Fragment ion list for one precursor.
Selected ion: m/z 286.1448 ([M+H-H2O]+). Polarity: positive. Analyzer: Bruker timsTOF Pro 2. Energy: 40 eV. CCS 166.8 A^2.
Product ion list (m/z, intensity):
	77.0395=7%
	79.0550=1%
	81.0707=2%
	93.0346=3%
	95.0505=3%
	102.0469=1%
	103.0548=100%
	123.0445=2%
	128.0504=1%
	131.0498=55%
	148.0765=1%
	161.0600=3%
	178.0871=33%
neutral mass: 303.1471
precursor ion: C17H20NO3+
fragments: 178.0871 C10H12NO2+, 131.0498 C9H7O+, 103.0548 C8H7+
diagnostic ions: 77.0395 = phenyl
formula: C17H21NO4
rdbe: 8
groups: amide; alcohol; benzene ring
smiles: OC(C)(CC(=O)NC1(c2ccc3c(c2)OCO3)CC1)C1CC1
